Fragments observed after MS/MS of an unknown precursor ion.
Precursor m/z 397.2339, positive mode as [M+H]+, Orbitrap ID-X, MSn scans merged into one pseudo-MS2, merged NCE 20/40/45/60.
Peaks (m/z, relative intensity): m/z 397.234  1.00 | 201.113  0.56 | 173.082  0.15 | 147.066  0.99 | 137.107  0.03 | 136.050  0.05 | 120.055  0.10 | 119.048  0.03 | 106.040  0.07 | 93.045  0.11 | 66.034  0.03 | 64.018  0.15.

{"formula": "C21H28N6O2", "groups": "amide; tertiary amine; piperidine; piperazine; pyrazole; alkyne", "smiles": "CC(=O)N1CCN(CC#CCOC2CCN(c3nccn4nccc34)CC2)CC1", "name": "1-(4-{4-[(1-{pyrazolo[1,5-a]pyrazin-4-yl}piperidin-4-yl)oxy]but-2-yn-1-yl}piperazin-1-yl)ethan-1-one"}
